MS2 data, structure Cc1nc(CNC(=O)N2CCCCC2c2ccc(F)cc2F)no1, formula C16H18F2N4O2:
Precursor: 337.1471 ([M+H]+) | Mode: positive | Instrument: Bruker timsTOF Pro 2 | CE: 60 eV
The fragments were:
Strong (30-100%): 127.036 [C7H5F2+]
Medium (5-30%): 133.045 151.036 [C9H5F2+] 153.052 [C9H7F2+] 164.043 [C10H6F2+]
Weak (0-5%): 101.020 107.030 140.032 [C7H4F2N+] 141.052 [C8H7F2+] 154.050 [C5H6N4O2+] 196.094 [C11H12F2N+]
CCS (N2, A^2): 174.0
